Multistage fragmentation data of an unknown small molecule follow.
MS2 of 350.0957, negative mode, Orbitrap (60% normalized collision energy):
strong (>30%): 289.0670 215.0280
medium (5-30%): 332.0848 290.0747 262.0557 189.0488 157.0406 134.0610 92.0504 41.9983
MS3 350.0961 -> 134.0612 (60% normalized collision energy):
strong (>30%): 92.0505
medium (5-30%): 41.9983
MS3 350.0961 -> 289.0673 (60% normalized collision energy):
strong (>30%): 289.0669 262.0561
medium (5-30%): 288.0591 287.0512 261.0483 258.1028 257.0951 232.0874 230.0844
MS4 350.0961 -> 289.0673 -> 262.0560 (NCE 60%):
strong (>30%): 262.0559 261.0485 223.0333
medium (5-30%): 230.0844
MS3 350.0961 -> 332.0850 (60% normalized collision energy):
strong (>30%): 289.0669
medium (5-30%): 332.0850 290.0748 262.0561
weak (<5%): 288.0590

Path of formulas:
C19H16N3O2S- -(C11H8N2OS)-> C8H8NO-
C19H16N3O2S- -(H2O)-> C19H14N3OS-
1. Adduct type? [M-H]-
2. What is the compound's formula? C19H17N3O2S
3. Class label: Benzenoids > Benzene and substituted derivatives > Anilides
4. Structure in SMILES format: CC(=O)Nc1ccc(C(=O)Nc2cc(-c3cccs3)ccc2N)cc1
